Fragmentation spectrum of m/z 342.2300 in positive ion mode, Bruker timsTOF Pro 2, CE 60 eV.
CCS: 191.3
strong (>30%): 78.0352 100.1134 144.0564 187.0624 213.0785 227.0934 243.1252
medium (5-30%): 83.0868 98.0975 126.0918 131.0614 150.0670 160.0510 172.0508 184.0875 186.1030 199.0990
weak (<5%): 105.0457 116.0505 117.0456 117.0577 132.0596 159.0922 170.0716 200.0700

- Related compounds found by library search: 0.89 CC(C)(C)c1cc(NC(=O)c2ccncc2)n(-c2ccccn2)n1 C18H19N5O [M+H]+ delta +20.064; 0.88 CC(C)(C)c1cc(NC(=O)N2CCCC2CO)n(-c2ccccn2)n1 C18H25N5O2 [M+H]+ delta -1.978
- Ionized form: [M+H]+
- Formula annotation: C19H27N5O
- For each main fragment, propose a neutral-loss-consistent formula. 243.1252 C13H15N4O+, 227.0934 C12H11N4O+, 187.0624 C9H7N4O+, 100.1134 C6H14N+, 78.0352 C5H4N+
- Report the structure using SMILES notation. N1(C(=O)Nc2cc(C(C)(C)C)nn2-c2ccccn2)CCCCC1C
- Proper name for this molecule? N-[3-tert-butyl-1-(pyridin-2-yl)-1H-pyrazol-5-yl]-2-methylpiperidine-1-carboxamide
